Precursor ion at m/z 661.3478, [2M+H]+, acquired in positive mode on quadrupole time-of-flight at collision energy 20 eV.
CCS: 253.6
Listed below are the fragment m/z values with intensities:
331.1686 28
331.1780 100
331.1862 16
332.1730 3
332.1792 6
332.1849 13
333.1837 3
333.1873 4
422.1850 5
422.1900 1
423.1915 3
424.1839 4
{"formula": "C17H22N4O3", "fragments": "331.1780 C17H23N4O3+"}
